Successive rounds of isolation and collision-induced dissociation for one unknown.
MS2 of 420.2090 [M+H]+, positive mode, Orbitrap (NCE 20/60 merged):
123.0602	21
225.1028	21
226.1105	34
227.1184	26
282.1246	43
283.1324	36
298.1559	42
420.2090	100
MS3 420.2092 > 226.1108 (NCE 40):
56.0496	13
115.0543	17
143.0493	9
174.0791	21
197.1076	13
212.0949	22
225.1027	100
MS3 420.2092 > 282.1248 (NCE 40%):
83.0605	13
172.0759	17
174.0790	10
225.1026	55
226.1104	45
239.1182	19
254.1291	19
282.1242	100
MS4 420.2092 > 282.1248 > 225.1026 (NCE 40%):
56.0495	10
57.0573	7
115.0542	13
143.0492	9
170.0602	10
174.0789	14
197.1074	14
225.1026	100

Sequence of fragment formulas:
C25H27FN3O2+ -(C9H11F)-> C16H16N3O2+ -(C2H3NO)-> C14H13N2O+
Formula	C25H26FN3O2
Class	Azoles / Imidazoles
Smiles	COc1cc(C=C2CCCN(C(C)c3ccc(F)cc3)C2=O)ccc1-n1cnc(C)c1
